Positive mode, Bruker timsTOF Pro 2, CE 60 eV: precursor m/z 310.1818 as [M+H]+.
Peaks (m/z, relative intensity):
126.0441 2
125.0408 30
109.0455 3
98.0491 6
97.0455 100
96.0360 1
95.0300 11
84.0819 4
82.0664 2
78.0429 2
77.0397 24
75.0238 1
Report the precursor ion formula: C17H25FNO3+. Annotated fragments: 125.0408 C7H6FO+; 109.0455 C7H6F+; 97.0455 C6H6F+; 95.0300 C6H4F+; 84.0819 C5H10N+. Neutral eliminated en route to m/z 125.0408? C10H19NO2. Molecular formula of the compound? C17H24FNO3. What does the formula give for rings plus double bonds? 6. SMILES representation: CC(C)COC1CCN(C(C(=O)O)c2ccc(F)cc2)CC1. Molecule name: 2-(4-fluorophenyl)-2-[4-(2-methylpropoxy)piperidin-1-yl]acetic acid.
